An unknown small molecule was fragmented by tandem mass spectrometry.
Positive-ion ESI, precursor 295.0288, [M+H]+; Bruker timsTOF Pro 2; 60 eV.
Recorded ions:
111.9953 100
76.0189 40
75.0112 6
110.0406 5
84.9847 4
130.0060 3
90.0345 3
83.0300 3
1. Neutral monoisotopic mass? 294.0207
2. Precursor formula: C13H9ClFN2O3+
3. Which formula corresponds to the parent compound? C13H8ClFN2O3
4. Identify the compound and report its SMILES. O=C(O)c1ccc(F)c(NC(=O)c2ccc(Cl)cn2)c1
